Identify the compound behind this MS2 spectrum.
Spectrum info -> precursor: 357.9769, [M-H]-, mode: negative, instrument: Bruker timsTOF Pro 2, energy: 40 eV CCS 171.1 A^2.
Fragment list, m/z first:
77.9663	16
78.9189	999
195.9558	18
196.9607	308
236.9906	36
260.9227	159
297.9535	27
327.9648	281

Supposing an [M-H]- ion, M works out to 357.9769 + 1.0073 = 358.9842 Da.
Allowing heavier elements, C13H14BrNO4S fits at +4.1 ppm (RDBE 7).
Fragment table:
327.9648 C12H11BrNO3S-, loss of formaldehyde (CH2O)
260.9227 C8H6BrO3S-, loss of C5H7NO
196.9607 C8H6BrO-, loss of C5H7NO3S
78.9189 Br-, loss of C13H13NO4S; bromide
Fragment-to-structure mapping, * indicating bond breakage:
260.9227 *S(=O)(=O)c1cc(Br)cc2c1OCC2
196.9607 *c1cc(Br)cc2c1OCC2
Compound: 5-bromo-N-[(1R,5S,6R)-3-oxabicyclo[3.1.0]hexan-6-yl]-2,3-dihydro-1-benzofuran-7-sulfonamide. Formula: C13H14BrNO4S. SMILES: O=S(=O)(NC1C2COCC21)c1cc(Br)cc2c1OCC2.
